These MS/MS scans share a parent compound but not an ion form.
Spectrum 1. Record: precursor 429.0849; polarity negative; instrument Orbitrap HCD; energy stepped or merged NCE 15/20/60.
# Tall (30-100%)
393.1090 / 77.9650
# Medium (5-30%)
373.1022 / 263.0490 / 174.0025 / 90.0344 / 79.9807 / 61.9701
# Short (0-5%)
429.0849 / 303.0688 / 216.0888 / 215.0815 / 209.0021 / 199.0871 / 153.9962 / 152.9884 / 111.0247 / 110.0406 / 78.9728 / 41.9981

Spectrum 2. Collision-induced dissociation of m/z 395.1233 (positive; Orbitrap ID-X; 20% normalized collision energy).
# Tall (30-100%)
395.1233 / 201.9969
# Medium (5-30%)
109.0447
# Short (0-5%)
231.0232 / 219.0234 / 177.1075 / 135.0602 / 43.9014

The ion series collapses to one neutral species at 394.1155 from 429.0849 as [M+Cl]-, 394.1160 from 395.1233 as [M+H]+.
Question: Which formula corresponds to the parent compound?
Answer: C19H20F2N2O3S
Question: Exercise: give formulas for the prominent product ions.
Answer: from the [M+Cl]- precursor, 393.1090 C19H19F2N2O3S-, 263.0490 C12H11N2O3S-, 90.0344 C6H4N-, 79.9807 H2NO2S-, 77.9650 NO2S-
Question: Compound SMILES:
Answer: NS(=O)(=O)c1cc(C(=O)N2CCCCC2Cc2ccc(F)cc2)ccc1F
